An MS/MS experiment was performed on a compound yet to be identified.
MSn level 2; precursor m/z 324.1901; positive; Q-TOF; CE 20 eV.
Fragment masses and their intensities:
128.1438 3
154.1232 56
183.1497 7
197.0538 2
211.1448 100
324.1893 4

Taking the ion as [M+H]+, the neutral mass is 324.1901 - 1.0073 = 323.1828 Da.
Q: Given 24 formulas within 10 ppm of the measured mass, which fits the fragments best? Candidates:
C14H24F3N3O2 +2.4 ppm, 100%
C12H21N9O2 +3.1 ppm, 100%
C16H25N3O4 -5.2 ppm, 99%
No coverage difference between C14H24F3N3O2 and C12H21N9O2 was observed; formula = C14H24F3N3O2 (+2.4 ppm, RDBE 3).
The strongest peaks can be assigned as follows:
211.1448 C11H19N2O2+, loss of C3H6F3N
183.1497 C10H19N2O+, loss of C4H6F3NO
154.1232 C9H16NO+, loss of C5H9F3N2O
Parts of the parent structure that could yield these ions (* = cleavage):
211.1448 *C(=O)CNC(=O)N1CCC(C(C)C)CC1
183.1497 *CNC(=O)N1CCC(C(C)C)CC1
154.1232 *C(=O)N1CCC(C(C)C)CC1
Note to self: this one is CC(C)C1CCN(C(=O)NCC(=O)N(C)CC(F)(F)F)CC1, C14H24F3N3O2.
